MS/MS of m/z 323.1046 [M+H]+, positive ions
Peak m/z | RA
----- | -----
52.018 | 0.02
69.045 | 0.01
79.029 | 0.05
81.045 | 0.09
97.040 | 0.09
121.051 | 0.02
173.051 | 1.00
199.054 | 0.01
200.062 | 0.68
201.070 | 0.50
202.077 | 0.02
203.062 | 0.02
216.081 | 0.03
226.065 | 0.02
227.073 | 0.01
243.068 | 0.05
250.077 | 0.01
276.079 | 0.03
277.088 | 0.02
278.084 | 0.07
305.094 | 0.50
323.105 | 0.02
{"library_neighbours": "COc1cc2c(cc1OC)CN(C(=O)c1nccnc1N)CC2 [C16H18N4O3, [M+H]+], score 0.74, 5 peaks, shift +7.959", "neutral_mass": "322.0978", "formula": "C16H11FN6O", "smiles": "O=C(NNc1nc2cc(F)ccc2n2cccc12)c1cnccn1", "instrument": "Orbitrap ID-X", "collision_energy": "NCE 45%"}
